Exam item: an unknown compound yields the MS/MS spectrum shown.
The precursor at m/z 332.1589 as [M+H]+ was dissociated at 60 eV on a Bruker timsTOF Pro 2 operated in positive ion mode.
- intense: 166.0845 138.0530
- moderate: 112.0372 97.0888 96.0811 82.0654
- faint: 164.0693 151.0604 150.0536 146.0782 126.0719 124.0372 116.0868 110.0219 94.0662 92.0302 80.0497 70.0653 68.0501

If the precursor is [M+H]+, then M = 332.1589 - 1.0073 = 331.1516 Da.
Entry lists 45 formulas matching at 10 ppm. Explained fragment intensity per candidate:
C8H20F3N9S +0.5 ppm, 100%
C15H20F3N3O2 +2.6 ppm, 100%
C10H18F5N7 -8.3 ppm, 100%
No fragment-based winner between C15H20F3N3O2 and C10H18F5N7; C15H20F3N3O2 is assigned (+2.6 ppm, RDBE 6).
Consistent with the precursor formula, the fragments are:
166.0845 C7H11F3N+, loss of C8H10N2O2
164.0693 C7H9F3N+, loss of C8H12N2O2
138.0530 C5H7F3N+, loss of C10H14N2O2
112.0372 C3H5F3N+, loss of C12H16N2O2
110.0219 C3H3F3N+, loss of C12H18N2O2
97.0888 C6H11N+, loss of C9H10F3N2O2
96.0811 C6H10N+, loss of C9H11F3N2O2
82.0654 C5H8N+, loss of C10H13F3N2O2
Fragment-to-structure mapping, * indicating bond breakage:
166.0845 *C1CCC(C(F)(F)F)N(C)C1
164.0693 *C1CCC(C(F)(F)F)N(C)C1
112.0372 *C(N(*)C)C(F)(F)F
110.0219 *C(N(*)C)C(F)(F)F
The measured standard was 2-(cyclopropylmethyl)-N-[1-methyl-6-(trifluoromethyl)piperidin-3-yl]-1,3-oxazole-4-carboxamide (C15H20F3N3O2), SMILES FC(F)(F)C1CCC(NC(=O)c2coc(CC3CC3)n2)CN1C.
